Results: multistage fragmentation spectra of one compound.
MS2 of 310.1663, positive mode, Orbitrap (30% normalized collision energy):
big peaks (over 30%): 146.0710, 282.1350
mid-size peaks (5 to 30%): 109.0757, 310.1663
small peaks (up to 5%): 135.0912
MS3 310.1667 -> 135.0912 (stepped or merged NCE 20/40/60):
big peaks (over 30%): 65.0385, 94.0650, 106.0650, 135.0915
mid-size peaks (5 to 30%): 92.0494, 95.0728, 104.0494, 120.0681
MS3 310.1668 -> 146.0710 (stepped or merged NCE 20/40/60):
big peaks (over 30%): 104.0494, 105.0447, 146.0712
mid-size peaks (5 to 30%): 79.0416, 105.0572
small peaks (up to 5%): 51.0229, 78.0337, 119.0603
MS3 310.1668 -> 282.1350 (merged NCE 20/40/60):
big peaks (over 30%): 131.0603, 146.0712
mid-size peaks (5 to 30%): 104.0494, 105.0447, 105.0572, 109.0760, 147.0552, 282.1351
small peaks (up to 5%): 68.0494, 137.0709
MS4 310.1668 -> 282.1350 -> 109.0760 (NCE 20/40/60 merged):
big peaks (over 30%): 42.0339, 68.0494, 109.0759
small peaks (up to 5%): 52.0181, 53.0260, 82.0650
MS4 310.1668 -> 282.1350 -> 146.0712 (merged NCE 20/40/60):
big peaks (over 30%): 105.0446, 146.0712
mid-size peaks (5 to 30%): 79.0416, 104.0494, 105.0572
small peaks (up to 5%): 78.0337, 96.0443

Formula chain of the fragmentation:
C17H20N5O+ -(C9H12N2O)-> C8H8N3+
C17H20N5O+ -(C2H4)-> C15H16N5O+ -(C9H7N3O)-> C6H9N2+
C17H20N5O+ -(C2H4)-> C15H16N5O+ -(C7H8N2O)-> C8H8N3+
1. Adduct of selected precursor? [M+H]+
2. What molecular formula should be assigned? C17H19N5O
3. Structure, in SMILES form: Cc1nn(C)cc1Cc1nc(C2(c3ccncc3)CCC2)no1
